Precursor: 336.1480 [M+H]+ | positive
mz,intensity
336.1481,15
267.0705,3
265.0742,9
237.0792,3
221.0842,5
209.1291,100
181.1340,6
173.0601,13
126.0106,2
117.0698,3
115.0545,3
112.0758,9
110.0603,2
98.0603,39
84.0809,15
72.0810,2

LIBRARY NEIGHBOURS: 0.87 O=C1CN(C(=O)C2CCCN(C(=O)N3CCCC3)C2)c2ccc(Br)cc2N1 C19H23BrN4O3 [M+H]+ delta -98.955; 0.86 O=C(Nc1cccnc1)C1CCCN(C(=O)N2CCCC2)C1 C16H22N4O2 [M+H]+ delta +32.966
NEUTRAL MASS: 335.1401
CANDIDATE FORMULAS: C17H22ClN3O2 (+2.0 ppm), C10H24F2N3O5P (-4.3 ppm), C18H17N5O2 (+7.5 ppm), C14H26ClN3O2S (-8.1 ppm); 47 CHNOPSFCl formulas within 10 ppm
FORMULA: C17H22ClN3O2
FRAGMENTS: 265.0742 C13H14ClN2O2+, 221.0842 C12H14ClN2+, 209.1291 C11H17N2O2+, 181.1340 C10H17N2O+, 112.0758 C6H10NO+, 98.0603 C5H8NO+, 84.0809 C5H10N+
DIAGNOSTIC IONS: 84.0809 = tetrahydropyridinium (piperidine type)
SMILES: O=C(Nc1cccc(Cl)c1)C1CCCN(C(=O)N2CCCC2)C1
INSTRUMENT: Bruker timsTOF Pro 2
COLLISION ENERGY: stepped 20/40/60 eV
CCS: 183.7
